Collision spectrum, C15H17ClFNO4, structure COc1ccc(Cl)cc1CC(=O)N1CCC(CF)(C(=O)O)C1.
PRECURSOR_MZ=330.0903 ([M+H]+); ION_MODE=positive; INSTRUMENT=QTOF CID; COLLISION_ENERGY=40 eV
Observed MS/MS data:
83.050 3 C5H7O+
91.055 5 C7H7+
99.045 3 C5H7O2+
110.061 42
125.016 61
127.032 13
128.072 3 C6H10NO2+
148.078 19 C6H11FNO2+
153.022 3 C7H4FNO2+
155.027 100
Ion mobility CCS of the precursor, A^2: 173.0
